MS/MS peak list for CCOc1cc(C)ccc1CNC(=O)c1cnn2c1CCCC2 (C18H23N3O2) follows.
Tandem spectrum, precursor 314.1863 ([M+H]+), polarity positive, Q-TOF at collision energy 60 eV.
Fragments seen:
* 77.0392|54 "C6H5+"
* 79.0546|32 "C6H7+"
* 91.0546|21 "C7H7+"
* 93.0701|9 "C7H9+"
* 94.0670|5
* 103.0547|33 "C8H7+"
* 105.0703|73 "C8H9+"
* 121.0403|16 "C6H5N2O+"
* 121.0663|39 "C8H9O+"
* 149.0712|100 "C8H9N2O+"
Collision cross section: 178.7
